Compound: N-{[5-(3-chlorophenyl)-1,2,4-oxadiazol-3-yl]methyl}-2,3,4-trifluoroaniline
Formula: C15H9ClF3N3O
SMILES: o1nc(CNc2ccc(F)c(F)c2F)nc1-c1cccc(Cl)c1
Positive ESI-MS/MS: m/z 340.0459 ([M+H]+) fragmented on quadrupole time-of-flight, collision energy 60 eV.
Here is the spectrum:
74.016/0.03
75.024/0.08
81.014/0.03
83.030/0.02
100.019/0.06
111.001/0.74
113.021/0.38
120.025/0.11
131.011/0.07 C6H2F3+
132.019/0.82
133.027/0.26 C6H4F3+
138.016/0.03
138.996/0.13
139.007/0.04
139.023/0.02 C7H3F2N+
140.032/0.10
141.028/0.06
148.032/0.05
158.022/0.09 C7H3F3N+
160.038/1.00 C7H5F3N+
